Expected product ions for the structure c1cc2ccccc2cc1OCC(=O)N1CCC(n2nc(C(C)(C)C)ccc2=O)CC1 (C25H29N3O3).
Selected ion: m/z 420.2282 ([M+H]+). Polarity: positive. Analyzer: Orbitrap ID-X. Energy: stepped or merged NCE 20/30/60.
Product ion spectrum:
	57.070 : 4 (C4H9+)
	82.065 : 9 (C5H8N+)
	83.073 : 4 (C5H9N+)
	84.081 : 12 (C5H10N+)
	96.081 : 7 (C6H10N+)
	129.070 : 18 (C10H9+)
	138.079 : 4 (C7H10N2O+)
	153.102 : 67 (C8H13N2O+)
	155.060 : 4
	157.065 : 25 (C11H9O+)
	165.102 : 7 (C9H13N2O+)
	185.060 : 6 (C12H9O2+)
	193.097 : 13
	205.134 : 8 (C12H17N2O+)
	218.165 : 4 (C13H20N3+)
	236.176 : 22 (C13H22N3O+)
	248.176 : 24 (C14H22N3O+)
	268.133 : 13 (C17H18NO2+)
	276.171 : 8 (C15H22N3O2+)
	420.228 : 100 (C25H30N3O3+)
